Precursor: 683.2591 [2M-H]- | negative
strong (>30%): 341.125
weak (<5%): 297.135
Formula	C17H18N4O4
Precursor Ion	C34H35N8O8-
Smiles	c1ccccc1CN1CC(C(=O)Nc2ccn(CC(=O)O)n2)CC1=O
Instrument	Bruker timsTOF Pro 2
Collision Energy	20 eV
Ccs	252.0
